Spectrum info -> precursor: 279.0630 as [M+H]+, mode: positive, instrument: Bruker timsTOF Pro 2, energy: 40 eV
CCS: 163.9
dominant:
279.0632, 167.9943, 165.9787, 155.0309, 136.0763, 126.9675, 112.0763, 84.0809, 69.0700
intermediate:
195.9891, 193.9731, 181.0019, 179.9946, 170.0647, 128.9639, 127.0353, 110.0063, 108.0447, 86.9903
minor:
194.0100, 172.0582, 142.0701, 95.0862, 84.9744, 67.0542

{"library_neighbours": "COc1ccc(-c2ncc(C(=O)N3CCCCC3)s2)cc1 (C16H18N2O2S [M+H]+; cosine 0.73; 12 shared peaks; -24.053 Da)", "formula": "C13H14N2OS2", "fragments": "165.9787 C7H4NS2+, 112.0763 C6H10NO+, 84.0809 C5H10N+", "smiles": "O=C(c1cnc(-c2cccs2)s1)N1CCCCC1"}
